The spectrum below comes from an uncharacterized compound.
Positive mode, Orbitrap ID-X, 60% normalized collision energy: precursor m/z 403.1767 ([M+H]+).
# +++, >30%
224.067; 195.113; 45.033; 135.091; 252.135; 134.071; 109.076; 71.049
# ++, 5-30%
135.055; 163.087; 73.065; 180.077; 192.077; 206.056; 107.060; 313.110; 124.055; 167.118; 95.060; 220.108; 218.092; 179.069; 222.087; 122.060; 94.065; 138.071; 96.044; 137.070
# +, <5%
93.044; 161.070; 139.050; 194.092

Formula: C20H23FN4O4
Smiles: COCCCn1c(C(=O)Nc2ccc(C)c(F)c2)cc2c(=O)n(C)c(=O)n(C)c21
